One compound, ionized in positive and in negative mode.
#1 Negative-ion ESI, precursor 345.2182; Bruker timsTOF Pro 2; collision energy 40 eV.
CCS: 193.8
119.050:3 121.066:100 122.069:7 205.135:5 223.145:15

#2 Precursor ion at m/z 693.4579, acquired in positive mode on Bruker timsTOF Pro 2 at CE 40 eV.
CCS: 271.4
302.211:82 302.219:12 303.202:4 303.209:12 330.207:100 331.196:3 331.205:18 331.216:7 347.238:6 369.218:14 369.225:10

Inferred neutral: 346.2255 from 345.2182 as [M-H]-, 346.2253 from 693.4579 as [2M+H]+
FORMULA	C20H30N2O3
FRAGMENTS	from the [2M+H]+ precursor, 330.207 C20H28NO3+, 303.209 C18H27N2O2+, 302.211 C19H28NO2+
SMILES	Cc1ccc(OCCC(=O)NC2(C(N)=O)CCC(C)(C)CC2)cc1C
